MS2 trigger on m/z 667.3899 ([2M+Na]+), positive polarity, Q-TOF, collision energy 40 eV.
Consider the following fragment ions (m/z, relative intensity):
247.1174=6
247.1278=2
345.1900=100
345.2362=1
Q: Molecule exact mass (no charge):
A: 322.2005
Q: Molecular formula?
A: C16H26N4O3
Q: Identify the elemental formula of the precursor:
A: C32H52N8NaO6+
